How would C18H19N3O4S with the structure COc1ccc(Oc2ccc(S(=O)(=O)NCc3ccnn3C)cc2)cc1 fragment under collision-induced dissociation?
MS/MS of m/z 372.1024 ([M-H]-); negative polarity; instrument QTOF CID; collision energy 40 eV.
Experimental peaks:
- {64.9709, 9%} "HO2S-"
- {108.0221, 10%}
- {123.0444, 6%} "C7H7O2-"
- {139.9937, 16%} "C4H2N3OS-"
- {184.0527, 41%}
- {199.0765, 81%} "C13H11O2-"
- {249.0579, 100%}
- {263.0383, 33%} "C13H11O4S-"
- {292.1075, 6%}
- {356.0731, 10%} "C17H14N3O4S-"
- {357.0797, 89%} "C17H15N3O4S-"
- {372.1022, 25%} "C18H18N3O4S-"
Collision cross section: 192.0
